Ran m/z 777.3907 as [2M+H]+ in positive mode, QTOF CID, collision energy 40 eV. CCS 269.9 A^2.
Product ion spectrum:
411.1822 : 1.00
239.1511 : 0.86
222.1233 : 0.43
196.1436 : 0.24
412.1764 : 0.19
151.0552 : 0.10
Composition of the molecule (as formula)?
C20H25FN4O3
Product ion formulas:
222.1233 C11H16N3O2+, 196.1436 C10H18N3O+, 151.0552 C9H8FO+
RDBE:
10
Identify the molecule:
N-(6-fluoro-3,4-dihydro-2H-1-benzopyran-4-yl)-4-[5-(propan-2-yl)-1,2,4-oxadiazol-3-yl]piperidine-1-carboxamide
Translate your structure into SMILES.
CC(C)c1nc(C2CCN(C(=O)NC3CCOc4ccc(F)cc43)CC2)no1
